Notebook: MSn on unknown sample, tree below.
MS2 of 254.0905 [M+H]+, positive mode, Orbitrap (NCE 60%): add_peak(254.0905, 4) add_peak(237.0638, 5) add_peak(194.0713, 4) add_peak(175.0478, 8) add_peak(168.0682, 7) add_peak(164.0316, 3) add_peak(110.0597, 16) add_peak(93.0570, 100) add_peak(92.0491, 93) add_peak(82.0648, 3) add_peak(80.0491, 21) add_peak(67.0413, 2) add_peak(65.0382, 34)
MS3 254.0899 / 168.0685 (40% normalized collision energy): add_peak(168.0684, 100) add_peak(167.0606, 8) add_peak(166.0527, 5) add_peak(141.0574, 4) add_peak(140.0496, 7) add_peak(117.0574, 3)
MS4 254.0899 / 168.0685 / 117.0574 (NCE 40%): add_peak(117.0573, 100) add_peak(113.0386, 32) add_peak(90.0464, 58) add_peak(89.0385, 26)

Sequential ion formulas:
C12H11F3N3+, minus CH3F3N gives C11H8N2+, minus C3HN gives C8H7N+
1. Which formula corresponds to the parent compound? C12H10F3N3
2. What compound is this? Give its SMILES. FC(F)(F)c1ccnc(NCc2cccnc2)c1
3. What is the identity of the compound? N-[(pyridin-3-yl)methyl]-4-(trifluoromethyl)pyridin-2-amine
